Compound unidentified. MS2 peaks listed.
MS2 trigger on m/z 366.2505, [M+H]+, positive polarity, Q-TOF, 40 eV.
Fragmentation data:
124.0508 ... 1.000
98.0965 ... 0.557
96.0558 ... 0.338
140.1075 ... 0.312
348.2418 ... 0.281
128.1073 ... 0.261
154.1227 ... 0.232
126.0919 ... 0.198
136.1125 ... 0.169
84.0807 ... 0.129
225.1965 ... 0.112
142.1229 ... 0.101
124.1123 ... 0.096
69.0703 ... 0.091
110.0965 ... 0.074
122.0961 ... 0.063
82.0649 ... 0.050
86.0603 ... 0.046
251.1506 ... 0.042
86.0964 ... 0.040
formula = C18H31N5O3
smiles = C1N(C(=O)CCc2nnc[nH]2)CC(C)(C)OC12CN(CC(C)(O)CC)C2
